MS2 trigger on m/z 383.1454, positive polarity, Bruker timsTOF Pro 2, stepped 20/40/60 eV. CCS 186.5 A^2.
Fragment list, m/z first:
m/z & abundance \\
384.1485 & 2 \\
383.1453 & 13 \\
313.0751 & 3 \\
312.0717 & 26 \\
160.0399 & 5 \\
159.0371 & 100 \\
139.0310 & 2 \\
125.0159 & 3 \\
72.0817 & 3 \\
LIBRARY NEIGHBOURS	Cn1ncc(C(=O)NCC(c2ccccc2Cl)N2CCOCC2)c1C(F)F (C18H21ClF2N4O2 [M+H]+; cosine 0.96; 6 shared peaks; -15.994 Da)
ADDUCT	[M+H]+
NEUTRAL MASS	382.1372
FORMULA	C18H21ClF2N4O
PRECURSOR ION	C18H22ClF2N4O+
FRAGMENTS	312.0717 C14H13ClF2N3O+
NEUTRAL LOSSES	C4H9N (pyrrolidine) to 312.0717
SMILES	C(CNC(=O)c1cnn(C)c1C(F)F)(c1ccccc1Cl)N1CCCC1
